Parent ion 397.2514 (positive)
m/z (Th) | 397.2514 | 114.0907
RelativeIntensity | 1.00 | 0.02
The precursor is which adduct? [M+H]+
What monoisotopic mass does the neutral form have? 396.2447
Which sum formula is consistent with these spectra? C21H36N2O3S
Please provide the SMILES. CC(C)c1cc(C(C)C)c(S(=O)(=O)NCCN2CCOCC2)c(C(C)C)c1
Instrument: Orbitrap ID-X
CE: NCE 20
